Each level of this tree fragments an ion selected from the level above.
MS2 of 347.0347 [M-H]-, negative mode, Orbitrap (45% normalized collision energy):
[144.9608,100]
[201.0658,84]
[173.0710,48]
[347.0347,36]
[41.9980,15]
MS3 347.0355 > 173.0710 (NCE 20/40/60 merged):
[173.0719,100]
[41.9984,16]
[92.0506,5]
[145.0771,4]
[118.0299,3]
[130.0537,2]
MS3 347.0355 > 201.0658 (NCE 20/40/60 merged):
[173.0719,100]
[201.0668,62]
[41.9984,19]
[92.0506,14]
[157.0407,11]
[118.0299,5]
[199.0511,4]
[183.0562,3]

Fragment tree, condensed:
C17H13Cl2N2O2- -(C7H4Cl2O)-> C10H9N2O-
C17H13Cl2N2O2- -(C6H4Cl2)-> C11H9N2O2-
- Provide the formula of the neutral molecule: C17H14Cl2N2O2
- Tentative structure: c1(C(=O)Nc2ccc(N3CCCC3=O)cc2)ccc(Cl)c(Cl)c1
